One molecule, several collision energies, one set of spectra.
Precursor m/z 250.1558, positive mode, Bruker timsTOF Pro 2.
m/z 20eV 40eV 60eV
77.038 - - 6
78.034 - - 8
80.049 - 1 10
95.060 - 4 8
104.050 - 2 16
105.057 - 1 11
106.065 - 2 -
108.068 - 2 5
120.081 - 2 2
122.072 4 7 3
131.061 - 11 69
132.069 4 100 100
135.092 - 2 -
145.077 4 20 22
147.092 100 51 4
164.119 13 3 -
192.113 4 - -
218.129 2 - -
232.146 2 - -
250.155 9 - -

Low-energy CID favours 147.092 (C9H11N2+), whereas high-energy CID favours 132.069 (C8H8N2+).
Adduct	[M+H]+
Fragments	164.119 C9H14N3+, 147.092 C9H11N2+, 145.077 C9H9N2+, 132.069 C8H8N2+, 131.061 C8H7N2+, 105.057 C7H7N+, 104.050 C7H6N+
Formula	C13H19N3O2
Smiles	COCCC(=O)NC(c1nccc(C)n1)C1CC1
Name	N-[cyclopropyl(4-methylpyrimidin-2-yl)methyl]-3-methoxypropanamide
